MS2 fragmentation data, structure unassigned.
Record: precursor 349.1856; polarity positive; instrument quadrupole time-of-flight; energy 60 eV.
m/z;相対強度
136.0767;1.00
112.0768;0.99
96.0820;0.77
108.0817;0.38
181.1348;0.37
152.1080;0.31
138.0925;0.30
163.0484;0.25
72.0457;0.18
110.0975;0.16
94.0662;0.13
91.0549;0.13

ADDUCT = [M+H]+
NEUTRAL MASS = 348.1773
PRECURSOR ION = C15H24F3N4O2+
FRAGMENTS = 163.0484 C6H6F3N2+, 112.0768 C6H10NO+, 110.0975 C7H12N+, 96.0820 C6H10N+, 72.0457 C3H6NO+
FORMULA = C15H23F3N4O2
RDBE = 5
GROUPS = amide, alcohol, tertiary amine, piperidine, imidazole, trifluoromethyl
SMILES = CN(C)C(=O)CC1(O)CCCN(Cc2nccn2CC(F)(F)F)C1
